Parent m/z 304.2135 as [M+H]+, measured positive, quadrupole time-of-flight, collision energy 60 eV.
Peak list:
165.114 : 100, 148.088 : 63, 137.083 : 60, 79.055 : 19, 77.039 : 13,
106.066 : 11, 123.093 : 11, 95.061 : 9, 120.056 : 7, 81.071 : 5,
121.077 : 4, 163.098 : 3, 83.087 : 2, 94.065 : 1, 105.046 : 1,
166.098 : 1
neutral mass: 303.2059
precursor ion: C16H26N5O+
fragments: 165.114 C8H13N4+; 148.088 C8H10N3+; 137.083 C6H9N4+
formula: C16H25N5O
rdbe: 7
groups: amide, aniline nitrogen, pyrimidine
smiles: CNC(=O)C1CCC(Nc2nc(N)nc3c2CCCC3)CC1
